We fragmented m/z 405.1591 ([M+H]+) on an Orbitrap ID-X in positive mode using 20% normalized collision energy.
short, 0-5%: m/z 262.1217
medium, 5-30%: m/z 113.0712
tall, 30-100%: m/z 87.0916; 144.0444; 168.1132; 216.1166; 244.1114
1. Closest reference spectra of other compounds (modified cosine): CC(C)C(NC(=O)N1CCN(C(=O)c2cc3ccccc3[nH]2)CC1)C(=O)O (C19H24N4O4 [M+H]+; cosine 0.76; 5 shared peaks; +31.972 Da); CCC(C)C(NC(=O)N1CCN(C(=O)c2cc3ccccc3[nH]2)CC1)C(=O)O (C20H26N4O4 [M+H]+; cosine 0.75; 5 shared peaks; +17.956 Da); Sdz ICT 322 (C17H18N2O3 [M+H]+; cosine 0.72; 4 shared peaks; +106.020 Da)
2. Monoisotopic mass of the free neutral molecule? 404.1518
3. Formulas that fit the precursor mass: C19H24N4O4S (0.0 ppm), C17H26F2N4OS2 (+0.5 ppm), C15H28F3N2O3PS (+2.0 ppm), C14H24F4N4O3S (+3.2 ppm); 73 CHNOPSFCl formulas within 5 ppm
4. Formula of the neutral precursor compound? C19H24N4O4S
5. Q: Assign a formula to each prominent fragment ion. 244.1114 C10H18N3O2S+, 216.1166 C9H18N3OS+, 144.0444 C9H6NO+
6. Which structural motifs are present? carboxylic acid, amide, urea, thioether, benzene ring, indole, piperazine
7. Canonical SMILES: CSCCC(NC(=O)N1CCN(C(=O)c2c[nH]c3ccccc23)CC1)C(=O)O
